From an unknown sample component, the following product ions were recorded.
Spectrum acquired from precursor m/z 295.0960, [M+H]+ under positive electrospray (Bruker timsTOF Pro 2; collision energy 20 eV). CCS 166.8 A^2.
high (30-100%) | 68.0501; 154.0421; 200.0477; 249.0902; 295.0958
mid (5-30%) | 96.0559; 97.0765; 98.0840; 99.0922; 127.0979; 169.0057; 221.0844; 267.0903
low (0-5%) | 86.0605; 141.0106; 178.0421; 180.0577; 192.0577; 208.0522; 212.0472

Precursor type [M+H]+; M(neutral) = 295.0960 - 1.0073 = 294.0887 Da.
formula_candidates=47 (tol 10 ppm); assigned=C13H15ClN4O2; error=+1.3 ppm; rdbe=8
What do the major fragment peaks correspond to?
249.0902 C12H14ClN4+, loss of formic acid (or H2O + CO) (CH2O2)
200.0477 C9H11ClNO2+, loss of C4H5N3
169.0057 C8H6ClO2+, loss of C5H10N4
154.0421 C8H9ClN+, loss of C5H7N3O2
127.0979 C5H11N4+, loss of C8H5ClO2
Result: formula C13H15ClN4O2, SMILES CN(Cc1cn(C)nn1)C(C(=O)O)c1cccc(Cl)c1
